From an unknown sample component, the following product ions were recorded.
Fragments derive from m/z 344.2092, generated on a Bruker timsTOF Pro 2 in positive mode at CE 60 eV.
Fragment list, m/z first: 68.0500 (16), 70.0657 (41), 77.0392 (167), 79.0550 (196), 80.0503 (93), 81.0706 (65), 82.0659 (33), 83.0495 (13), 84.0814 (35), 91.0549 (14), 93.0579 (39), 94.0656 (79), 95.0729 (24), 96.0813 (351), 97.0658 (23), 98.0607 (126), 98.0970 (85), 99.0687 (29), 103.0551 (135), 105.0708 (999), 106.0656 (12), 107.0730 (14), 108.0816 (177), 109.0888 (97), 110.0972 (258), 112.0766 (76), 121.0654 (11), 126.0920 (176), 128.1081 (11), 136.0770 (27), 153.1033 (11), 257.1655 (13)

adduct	[M+H]+
formula	C18H25N5O2
smiles	Cc1cccc(CNC(=O)CN2CCCC(O)(Cn3ccnn3)C2)c1
